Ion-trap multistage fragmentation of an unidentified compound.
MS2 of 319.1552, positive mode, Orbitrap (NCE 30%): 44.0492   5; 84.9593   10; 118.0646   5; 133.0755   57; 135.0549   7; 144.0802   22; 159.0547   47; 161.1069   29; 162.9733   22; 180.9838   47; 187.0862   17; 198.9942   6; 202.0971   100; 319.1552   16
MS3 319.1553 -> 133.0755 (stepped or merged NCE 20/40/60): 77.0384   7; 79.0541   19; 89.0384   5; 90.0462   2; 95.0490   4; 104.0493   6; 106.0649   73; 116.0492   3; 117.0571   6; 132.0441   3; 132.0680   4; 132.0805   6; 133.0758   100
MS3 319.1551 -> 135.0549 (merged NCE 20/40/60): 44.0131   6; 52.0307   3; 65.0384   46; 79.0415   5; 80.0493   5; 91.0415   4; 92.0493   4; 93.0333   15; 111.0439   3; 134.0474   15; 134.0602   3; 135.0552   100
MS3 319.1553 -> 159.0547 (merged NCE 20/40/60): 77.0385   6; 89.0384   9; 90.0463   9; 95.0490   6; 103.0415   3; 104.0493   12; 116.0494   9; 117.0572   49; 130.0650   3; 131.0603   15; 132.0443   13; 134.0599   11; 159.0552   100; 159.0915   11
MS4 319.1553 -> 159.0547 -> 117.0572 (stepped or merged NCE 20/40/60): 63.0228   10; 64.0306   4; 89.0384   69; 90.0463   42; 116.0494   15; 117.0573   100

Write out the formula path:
C19H19N4O+ -(C11H10N2O)-> C8H9N2+
C19H19N4O+ -(C10H12N2)-> C9H7N2O+ -(CNO)-> C8H7N+
Which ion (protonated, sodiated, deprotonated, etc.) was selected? [M+H]+
Formula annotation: C19H18N4O
Inferred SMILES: O=C(NCCn1ccc2ccccc21)Nc1c[nH]c2ccccc12
